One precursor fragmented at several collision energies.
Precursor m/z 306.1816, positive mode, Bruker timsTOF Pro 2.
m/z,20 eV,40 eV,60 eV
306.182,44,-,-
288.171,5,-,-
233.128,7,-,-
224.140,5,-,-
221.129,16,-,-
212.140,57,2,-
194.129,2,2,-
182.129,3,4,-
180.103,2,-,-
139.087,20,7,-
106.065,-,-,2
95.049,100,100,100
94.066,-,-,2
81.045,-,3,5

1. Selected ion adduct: [M+H]+
2. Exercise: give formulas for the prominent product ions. 212.140 C10H18N3O2+; 139.087 C7H11N2O+; 95.049 C6H7O+
3. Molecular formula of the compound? C16H23N3O3
4. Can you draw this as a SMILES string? COCCn1cc(C2OCCC2NCc2ccoc2C)cn1
